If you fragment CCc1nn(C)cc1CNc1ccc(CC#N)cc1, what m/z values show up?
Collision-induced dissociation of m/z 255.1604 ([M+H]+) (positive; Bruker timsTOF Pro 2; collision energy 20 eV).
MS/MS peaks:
m/z	RA	Ion
255.1608	100	C15H19N4+
228.1499	8	C14H18N3+
145.0765	15	C9H9N2+
123.0921	76	C7H11N2+
111.0923	9	C6H11N2+
Ion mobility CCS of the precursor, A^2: 161.4
